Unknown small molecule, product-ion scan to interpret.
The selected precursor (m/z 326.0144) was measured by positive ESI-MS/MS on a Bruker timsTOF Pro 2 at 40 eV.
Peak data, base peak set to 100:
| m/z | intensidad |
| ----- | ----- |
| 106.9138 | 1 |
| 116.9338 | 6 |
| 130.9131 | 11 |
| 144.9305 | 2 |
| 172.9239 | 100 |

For [M+H]+ the neutral molecule weighs 326.0144 - 1.0073 = 325.0071.
The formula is C12H12BrN3O3 (+2.8 ppm, RDBE 8).
Fragment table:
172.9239 C5H2BrO2+, loss of C7H11N3O
116.9338 C3H2Br+, loss of C9H11N3O3
Cleavage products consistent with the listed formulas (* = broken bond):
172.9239 *C(=O)c1ccoc1Br
Conclusion: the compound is Cc1noc(C2CCN(C(=O)c3ccoc3Br)C2)n1, formula C12H12BrN3O3.
